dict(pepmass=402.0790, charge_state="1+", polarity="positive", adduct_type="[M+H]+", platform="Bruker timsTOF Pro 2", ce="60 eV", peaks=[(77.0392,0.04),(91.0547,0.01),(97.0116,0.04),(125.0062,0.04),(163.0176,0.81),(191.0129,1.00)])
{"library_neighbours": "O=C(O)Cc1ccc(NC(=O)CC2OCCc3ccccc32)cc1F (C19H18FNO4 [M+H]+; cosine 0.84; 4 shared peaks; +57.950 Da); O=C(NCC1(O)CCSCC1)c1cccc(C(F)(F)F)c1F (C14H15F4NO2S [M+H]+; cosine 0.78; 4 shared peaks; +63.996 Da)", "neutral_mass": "401.0709", "candidate_formulas": "C18H15F4NO3S (+2.1 ppm), C12H20FN3O7S2 (-2.4 ppm), C24H11N5S (-4.5 ppm), C11H16F5NO9 (-7.0 ppm), C16H15ClF3N5S (+7.1 ppm); 203 CHNOPSFCl formulas within 10 ppm", "formula": "C18H15F4NO3S", "smiles": "c1cccc(S(=O)(=O)C2CC(NC(=O)c3ccc(F)c(C(F)(F)F)c3)C2)c1"}
